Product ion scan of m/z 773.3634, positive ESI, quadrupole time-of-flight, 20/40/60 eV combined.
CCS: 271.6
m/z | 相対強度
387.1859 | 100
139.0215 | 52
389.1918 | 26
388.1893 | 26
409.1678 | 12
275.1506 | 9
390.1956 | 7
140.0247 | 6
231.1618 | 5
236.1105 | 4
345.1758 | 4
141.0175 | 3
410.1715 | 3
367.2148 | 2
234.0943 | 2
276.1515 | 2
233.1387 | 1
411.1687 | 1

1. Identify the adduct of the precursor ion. [2M+H]+
2. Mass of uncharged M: 386.1776
3. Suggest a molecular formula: C20H26N4O2S
4. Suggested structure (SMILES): CCc1ccsc1C(=O)N1CCCC(N(Cc2cncnc2)C(C)=O)CC1
